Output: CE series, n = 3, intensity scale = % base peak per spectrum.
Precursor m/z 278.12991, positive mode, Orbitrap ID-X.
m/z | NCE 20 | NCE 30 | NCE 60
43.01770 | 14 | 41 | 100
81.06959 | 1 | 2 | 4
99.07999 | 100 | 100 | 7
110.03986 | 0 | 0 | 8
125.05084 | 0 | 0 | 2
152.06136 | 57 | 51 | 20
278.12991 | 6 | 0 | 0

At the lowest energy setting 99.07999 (C6H11O+) is the base peak; at the highest, 43.01770 (C2H3O+) is.
ADDUCT: [M+H]+
FORMULA: C14H16FN3O2
SMILES: CC1CC(C)C(C(=O)Nc2n[nH]c3cc(F)ccc23)O1
